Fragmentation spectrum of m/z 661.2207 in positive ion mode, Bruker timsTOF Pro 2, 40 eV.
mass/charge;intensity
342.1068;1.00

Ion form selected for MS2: [2M+Na]+. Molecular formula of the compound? C15H17N3O5. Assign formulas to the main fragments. 342.1068 C15H17N3NaO5+.
